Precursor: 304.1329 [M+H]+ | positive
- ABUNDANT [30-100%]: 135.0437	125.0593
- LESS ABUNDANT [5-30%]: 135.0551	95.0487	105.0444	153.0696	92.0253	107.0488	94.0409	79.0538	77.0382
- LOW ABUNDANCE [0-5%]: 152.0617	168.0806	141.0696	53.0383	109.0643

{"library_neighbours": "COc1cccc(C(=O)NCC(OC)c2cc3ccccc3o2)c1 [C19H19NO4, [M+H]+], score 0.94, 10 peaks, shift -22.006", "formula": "C20H17NO2", "smiles": "c1cc(OC)cc(C(=O)Nc2cccc(-c3ccccc3)c2)c1", "name": "N-[1,1'-biphenyl]-3-yl-3-methoxybenzamide", "instrument": "Orbitrap ID-X", "collision_energy": "60% (normalized)"}
